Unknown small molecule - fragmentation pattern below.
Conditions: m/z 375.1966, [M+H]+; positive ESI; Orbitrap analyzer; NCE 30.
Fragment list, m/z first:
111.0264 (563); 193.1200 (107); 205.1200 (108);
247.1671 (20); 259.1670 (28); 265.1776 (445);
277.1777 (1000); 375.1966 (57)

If [M+H]+ is correct, the neutral compound is 375.1966 - 1.0073 = 374.1893 Da.
32 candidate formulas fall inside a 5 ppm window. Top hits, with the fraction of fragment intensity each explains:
C20H29F3OS +0.5 ppm, 100%
C18H26N6OS +1.2 ppm, 100%
C15H27FN6O2S -1.9 ppm, 99%
C17H30F4O2S -2.5 ppm, 74%
C17H27F5O3 +3.4 ppm, 74%
Fragment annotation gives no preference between C18H26N6OS and C20H29F3OS; C18H26N6OS is the formula (+1.2 ppm, RDBE 9).
Product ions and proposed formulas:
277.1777 C13H21N6O+, loss of C5H6S
265.1776 C12H21N6O+, loss of C6H6S
205.1200 C9H13N6+, loss of C9H14OS
193.1200 C8H13N6+, loss of C10H14OS
111.0264 C6H7S+, loss of C12H20N6O
Give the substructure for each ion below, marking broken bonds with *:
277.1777 *CNc1nc(NC(CC)CO)nc2c1ncn2CCC
265.1776 *Nc1nc(NC(CC)CO)nc2c1ncn2CCC
205.1200 *CNc1nc(N*)nc2c1ncn2CCC
193.1200 *Nc1nc(N*)c2ncn(CCC)c2n1
Result: GV-58 | C18H26N6OS | CCCn1cnc2c(NCc3ccc(C)s3)nc(NC(CC)CO)nc21
